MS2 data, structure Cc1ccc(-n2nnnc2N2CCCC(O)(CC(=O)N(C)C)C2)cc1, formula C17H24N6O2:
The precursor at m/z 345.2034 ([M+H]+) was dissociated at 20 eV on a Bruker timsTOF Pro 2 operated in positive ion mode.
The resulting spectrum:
strong (>30%): 140.071 226.134 230.130 254.130 299.187 345.204
medium (5-30%): 96.082 106.066 152.108 160.088 167.119 168.125 169.134 185.129 212.119 226.098 228.150 282.135 317.197 327.193
Collision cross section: 181.2
